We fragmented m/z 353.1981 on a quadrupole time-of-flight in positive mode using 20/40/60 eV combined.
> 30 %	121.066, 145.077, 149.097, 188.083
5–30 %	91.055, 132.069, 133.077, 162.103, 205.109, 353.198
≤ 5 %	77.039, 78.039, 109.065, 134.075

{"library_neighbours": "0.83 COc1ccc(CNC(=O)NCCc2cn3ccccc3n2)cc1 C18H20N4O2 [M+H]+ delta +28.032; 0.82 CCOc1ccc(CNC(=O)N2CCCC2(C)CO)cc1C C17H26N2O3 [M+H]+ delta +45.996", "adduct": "[M+H]+", "neutral_mass": "352.1899", "formula": "C20H24N4O2", "precursor_ion": "C20H25N4O2+", "groups": "methoxy, urea, benzene ring, pyridine, imidazole", "smiles": "C(CNC(=O)NC(CC)c1ccc(OC)cc1)c1cn2ccccc2n1"}
